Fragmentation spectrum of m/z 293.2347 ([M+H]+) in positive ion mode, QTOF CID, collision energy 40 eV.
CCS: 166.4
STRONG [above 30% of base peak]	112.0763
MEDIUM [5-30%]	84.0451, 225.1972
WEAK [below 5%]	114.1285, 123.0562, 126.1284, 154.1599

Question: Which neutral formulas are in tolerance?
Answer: C13H29FN4O2 (-0.1 ppm), C15H33ClN2O (-2.5 ppm), C16H28N4O (+3.8 ppm), C15H32O5 (+8.4 ppm); 7 CHNOPSFCl formulas within 10 ppm
Question: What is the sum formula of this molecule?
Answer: C16H28N4O
Question: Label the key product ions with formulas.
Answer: 225.1972 C13H25N2O+, 114.1285 C7H16N+, 112.0763 C6H10NO+, 84.0451 C4H6NO+
Question: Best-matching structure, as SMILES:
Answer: CC1CC(C)CN(CCCNC(=O)CCn2cccn2)C1
